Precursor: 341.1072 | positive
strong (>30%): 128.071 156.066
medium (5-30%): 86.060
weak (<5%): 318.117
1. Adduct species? [M+H]+
2. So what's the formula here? C16H18ClFN2O3
3. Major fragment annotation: 156.066 C7H10NO3+, 128.071 C6H10NO2+, 86.060 C4H8NO+
4. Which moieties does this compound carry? amide, alcohol, benzene ring, pyrrolidine, aryl fluoride, aryl chloride
5. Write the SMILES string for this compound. C1CN(C(=O)C2CC(O)CN2C(C)=O)Cc2cc(F)cc(Cl)c21
6. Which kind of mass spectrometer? Bruker timsTOF Pro 2
7. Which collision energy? 20 eV
8. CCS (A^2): 177.1
